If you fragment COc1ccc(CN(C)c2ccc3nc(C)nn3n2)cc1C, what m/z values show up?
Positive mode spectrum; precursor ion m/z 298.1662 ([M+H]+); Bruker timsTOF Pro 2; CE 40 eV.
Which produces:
s, > 30 %: m/z 135.0811 [C9H11O+]
m, 5–30 %: m/z 91.0546 [C7H7+]; 162.0780 [C7H8N5+]
w, ≤ 5 %: m/z 119.0495 [C8H7O+]; 120.0571
Collision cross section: 177.0
